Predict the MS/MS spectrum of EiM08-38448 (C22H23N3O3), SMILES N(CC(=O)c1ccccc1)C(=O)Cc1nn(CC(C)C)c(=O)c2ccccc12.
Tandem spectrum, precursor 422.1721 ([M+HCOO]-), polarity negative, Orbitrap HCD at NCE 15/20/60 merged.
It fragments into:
376.1642, 1.00 = C22H22N3O3-; 160.0391, 0.98 = C9H6NO2-; 215.1173, 0.97 = C13H15N2O-; 102.0340, 0.46; 44.9976, 0.45; 158.0473, 0.30; 159.0551, 0.10 = C9H7N2O-; 172.0629, 0.09
